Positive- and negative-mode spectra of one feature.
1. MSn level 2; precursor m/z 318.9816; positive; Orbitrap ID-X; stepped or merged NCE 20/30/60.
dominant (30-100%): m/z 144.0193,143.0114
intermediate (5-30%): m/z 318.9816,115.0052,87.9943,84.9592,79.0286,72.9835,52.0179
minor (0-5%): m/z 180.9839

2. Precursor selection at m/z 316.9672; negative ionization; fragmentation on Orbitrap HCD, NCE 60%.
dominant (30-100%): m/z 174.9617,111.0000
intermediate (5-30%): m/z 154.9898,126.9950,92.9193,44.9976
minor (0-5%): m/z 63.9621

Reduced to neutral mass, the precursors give 317.9743 from 318.9816 as [M+H]+; 317.9745 from 316.9672 as [M-H]-.
FORMULA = C10H8Cl2N4O2S
FRAGMENTS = from the [M+H]+ precursor, 143.0114 C4H4ClN4+, 115.0052 C4H4ClN2+, 79.0286 C4H3N2+
SMILES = O=S(=O)(NNc1ccc(Cl)nn1)c1ccc(Cl)cc1
